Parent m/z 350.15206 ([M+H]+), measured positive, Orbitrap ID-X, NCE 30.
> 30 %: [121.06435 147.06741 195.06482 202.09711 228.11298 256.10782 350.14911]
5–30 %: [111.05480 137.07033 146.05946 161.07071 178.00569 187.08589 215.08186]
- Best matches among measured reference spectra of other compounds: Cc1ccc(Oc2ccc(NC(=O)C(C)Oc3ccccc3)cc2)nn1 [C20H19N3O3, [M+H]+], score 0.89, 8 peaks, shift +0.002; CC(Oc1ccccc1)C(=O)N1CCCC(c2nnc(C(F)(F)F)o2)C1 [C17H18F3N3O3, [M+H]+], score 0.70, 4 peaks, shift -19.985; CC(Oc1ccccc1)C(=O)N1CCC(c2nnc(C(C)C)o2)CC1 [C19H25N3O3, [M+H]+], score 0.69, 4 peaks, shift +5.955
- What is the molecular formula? C17H23N3O3S
- Structural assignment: c1cc(C(C)(C)C)ccc1S(=O)(=O)Nc1cnn(C2CCOC2)c1
